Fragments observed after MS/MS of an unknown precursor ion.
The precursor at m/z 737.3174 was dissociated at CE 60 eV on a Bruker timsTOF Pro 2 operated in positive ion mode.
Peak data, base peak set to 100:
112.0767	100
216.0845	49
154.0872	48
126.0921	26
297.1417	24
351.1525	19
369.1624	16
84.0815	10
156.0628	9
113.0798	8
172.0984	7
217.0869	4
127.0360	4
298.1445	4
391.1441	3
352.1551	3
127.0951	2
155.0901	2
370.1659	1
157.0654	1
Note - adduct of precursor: [2M+H]+
So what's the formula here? C18H22F2N2O4
Write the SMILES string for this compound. CC(=O)N1CCC(C(=O)N(CCC(=O)O)Cc2cccc(F)c2F)CC1
